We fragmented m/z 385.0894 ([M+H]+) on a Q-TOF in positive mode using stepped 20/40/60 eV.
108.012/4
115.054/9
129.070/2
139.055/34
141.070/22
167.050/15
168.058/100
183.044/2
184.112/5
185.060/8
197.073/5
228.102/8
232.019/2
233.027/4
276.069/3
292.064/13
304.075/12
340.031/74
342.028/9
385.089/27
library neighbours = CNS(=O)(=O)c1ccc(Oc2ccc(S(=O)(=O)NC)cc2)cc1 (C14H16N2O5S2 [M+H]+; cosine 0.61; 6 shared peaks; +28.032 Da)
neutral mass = 384.0814
formula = C16H20N2O5S2
rdbe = 8
name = 4-[4-(dimethylsulfamoyl)phenoxy]-N,N-dimethylbenzene-1-sulfonamide
smiles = CN(C)S(=O)(=O)c1ccc(Oc2ccc(S(=O)(=O)N(C)C)cc2)cc1
